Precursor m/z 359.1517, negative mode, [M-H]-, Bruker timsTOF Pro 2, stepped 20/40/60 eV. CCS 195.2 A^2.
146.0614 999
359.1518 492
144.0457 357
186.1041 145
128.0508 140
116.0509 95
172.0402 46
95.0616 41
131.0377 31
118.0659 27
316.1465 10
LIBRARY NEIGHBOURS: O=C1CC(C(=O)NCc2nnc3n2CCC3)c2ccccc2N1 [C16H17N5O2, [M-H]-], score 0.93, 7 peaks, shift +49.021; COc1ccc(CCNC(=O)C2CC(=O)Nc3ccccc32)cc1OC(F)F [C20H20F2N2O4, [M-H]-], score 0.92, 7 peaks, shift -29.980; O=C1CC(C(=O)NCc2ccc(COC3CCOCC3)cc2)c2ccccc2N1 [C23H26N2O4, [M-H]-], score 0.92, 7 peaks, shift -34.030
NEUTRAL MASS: 360.1586
FORMULA: C21H20N4O2
GROUPS: amide; lactam; benzene ring; pyrazole
SMILES: Cc1cc(C)n(-c2cccc(NC(=O)C3CC(=O)Nc4ccccc43)c2)n1
